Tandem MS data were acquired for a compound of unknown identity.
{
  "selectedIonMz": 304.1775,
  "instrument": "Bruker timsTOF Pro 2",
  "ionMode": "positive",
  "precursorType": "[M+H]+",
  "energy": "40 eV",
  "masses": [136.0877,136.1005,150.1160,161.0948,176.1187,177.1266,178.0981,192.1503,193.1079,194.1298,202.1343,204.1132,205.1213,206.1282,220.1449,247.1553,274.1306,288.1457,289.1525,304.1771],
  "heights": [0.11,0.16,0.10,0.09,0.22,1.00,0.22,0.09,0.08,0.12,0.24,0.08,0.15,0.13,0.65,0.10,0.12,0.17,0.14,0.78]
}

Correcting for [M+H]+, the parent compound comes out at 304.1775 - 1.0073 = 303.1702 Da.
Only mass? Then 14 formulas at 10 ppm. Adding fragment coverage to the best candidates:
C12H22FN5O3 -1.5 ppm, 53%
C15H21N5O2 +2.3 ppm, 100%
C13H26N3O3P -3.1 ppm, 50%
C10H22ClN9 +5.1 ppm, 79%
C10H19F2N9 -9.6 ppm, 83%
m/z 289.1525 fits C15H21N5O2 (as C14H19N5O2+) and rules out C10H19F2N9.
Best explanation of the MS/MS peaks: C15H21N5O2 (+2.3 ppm, RDBE 8).
Explained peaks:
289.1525 C14H19N5O2+, loss of a methyl radical (CH3)
288.1457 C14H18N5O2+, loss of CH4
220.1449 C12H18N3O+, loss of C3H4N2O
206.1282 C11H16N3O+, loss of C4H6N2O
202.1343 C12H16N3+, loss of C3H6N2O2
194.1298 C10H16N3O+, loss of C5H6N2O
178.0981 C9H12N3O+, loss of C6H10N2O
176.1187 C10H14N3+, loss of C5H8N2O2
136.1005 C8H12N2+, loss of C7H10N3O2
Annotation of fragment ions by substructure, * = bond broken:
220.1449 *C1CC(O)CN1c1ccnc(C(C)(C)C)n1
202.1343 *C1CC(*)N(c2ccnc(C(C)(C)C)n2)C1
194.1298 *C(O)CN(*)c1ccnc(C(C)(C)C)n1
136.1005 *c1ccnc(C(C)(C)C)n1
Confirmed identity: (3R,5R)-1-(2-tert-butylpyrimidin-4-yl)-5-(3-methyl-1,2,4-oxadiazol-5-yl)pyrrolidin-3-ol, C15H21N5O2, Cc1noc(C2CC(O)CN2c2ccnc(C(C)(C)C)n2)n1
